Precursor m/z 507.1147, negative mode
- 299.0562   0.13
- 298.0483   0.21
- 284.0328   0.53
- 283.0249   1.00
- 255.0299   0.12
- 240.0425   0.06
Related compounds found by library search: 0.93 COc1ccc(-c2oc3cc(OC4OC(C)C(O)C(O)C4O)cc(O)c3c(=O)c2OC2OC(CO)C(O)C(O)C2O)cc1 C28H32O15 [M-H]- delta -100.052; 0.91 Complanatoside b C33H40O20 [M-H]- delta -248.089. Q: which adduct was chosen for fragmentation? [M+HCOO]-. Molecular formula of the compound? C22H22O11. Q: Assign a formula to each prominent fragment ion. 298.0483 C16H10O6-, 284.0328 C15H8O6-, 283.0249 C15H7O6-. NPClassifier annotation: Shikimates and Phenylpropanoids; Isoflavonoids. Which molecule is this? Tectoridin. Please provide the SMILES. COc1c(OC2OC(CO)C(O)C(O)C2O)cc2occ(-c3ccc(O)cc3)c(=O)c2c1O. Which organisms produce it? Iris domestica, Iris tectorum, Pueraria montana, Iris spuria and others. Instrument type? Orbitrap ID-X. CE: NCE 60.
